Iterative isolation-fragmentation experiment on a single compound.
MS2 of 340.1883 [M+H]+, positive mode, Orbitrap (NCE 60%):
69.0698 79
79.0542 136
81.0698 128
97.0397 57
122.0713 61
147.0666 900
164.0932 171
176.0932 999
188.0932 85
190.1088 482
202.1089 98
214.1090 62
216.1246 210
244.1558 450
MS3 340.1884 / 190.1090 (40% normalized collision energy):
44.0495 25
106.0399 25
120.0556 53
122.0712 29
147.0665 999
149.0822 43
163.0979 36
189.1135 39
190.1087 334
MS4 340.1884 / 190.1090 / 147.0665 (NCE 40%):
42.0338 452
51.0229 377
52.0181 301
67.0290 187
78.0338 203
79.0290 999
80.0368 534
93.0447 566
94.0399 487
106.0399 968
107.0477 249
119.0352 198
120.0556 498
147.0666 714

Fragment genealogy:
C17H22N7O+, minus C8H10N2O gives C9H12N5+, minus C2H5N gives C7H7N4+
Formula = C17H21N7O
Smiles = Cc1nc(N2CCC(Cn3cnccc3=O)CC2)c2cnn(C)c2n1
